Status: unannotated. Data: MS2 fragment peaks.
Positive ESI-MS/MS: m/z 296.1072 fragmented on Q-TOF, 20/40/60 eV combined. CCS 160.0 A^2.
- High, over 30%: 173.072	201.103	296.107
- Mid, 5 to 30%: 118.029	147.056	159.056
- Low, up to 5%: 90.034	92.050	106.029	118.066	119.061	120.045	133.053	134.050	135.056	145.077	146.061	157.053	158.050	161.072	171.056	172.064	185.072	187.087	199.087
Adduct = [M+H]+
Fragments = 201.103 C12H13N2O+; 173.072 C10H9N2O+; 172.064 C10H8N2O+; 161.072 C9H9N2O+; 159.056 C9H7N2O+; 158.050 C6H10N2OS+; 147.056 C8H7N2O+; 118.029 C7H4NO+
Formula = C13H17N3O3S
Rdbe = 7
Groups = aniline nitrogen; sulfonamide; pyridine; piperidine; furan
Name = N-(1-{furo[3,2-c]pyridin-4-yl}piperidin-3-yl)methanesulfonamide
Smiles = CS(=O)(=O)NC1CCCN(c2nccc3occc23)C1
